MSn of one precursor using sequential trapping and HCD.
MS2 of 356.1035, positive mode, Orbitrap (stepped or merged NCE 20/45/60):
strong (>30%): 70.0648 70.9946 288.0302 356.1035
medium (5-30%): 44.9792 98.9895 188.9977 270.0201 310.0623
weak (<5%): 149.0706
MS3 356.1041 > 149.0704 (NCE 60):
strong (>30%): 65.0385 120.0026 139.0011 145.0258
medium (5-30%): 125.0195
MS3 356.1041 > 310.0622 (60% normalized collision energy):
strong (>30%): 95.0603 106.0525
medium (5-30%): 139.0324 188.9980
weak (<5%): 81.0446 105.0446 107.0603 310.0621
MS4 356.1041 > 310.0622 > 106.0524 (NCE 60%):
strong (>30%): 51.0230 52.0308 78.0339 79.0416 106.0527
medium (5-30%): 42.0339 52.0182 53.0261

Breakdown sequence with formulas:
C16H17F3N3OS+ -(C2H6O)-> C14H11F3N3S+
Question: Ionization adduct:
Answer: [M+H]+
Question: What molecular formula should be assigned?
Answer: C16H16F3N3OS
Question: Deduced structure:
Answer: c1(-c2ccc(C(F)(F)F)cc2)nc(C(=O)N2CCC(N)C2)c(C)s1
